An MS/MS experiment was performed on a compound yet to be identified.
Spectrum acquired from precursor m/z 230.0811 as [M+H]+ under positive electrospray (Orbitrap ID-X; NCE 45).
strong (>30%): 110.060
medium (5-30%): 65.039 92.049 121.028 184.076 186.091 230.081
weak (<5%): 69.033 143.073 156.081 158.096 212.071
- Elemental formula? C13H11NO3
- Inferred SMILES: Cc1cccnc1Oc1ccc(C(=O)O)cc1
